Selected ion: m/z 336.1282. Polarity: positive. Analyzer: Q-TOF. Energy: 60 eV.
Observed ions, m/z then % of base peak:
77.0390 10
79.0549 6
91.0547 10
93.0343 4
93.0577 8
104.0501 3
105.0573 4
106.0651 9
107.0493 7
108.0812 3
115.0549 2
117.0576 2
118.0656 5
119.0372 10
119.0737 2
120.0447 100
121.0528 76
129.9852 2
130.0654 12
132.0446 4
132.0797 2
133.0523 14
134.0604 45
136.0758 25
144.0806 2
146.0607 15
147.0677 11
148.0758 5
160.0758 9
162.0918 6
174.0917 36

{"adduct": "[M+H]+", "formula": "C17H19ClFN3O", "groups": "methoxy, aniline nitrogen, benzene ring, pyridine, piperidine, aryl fluoride, aryl chloride", "smiles": "c1ccc(N2CCC(Nc3ncc(Cl)cc3F)CC2)c(OC)c1", "name": "5-chloro-3-fluoro-N-[1-(2-methoxyphenyl)piperidin-4-yl]pyridin-2-amine"}
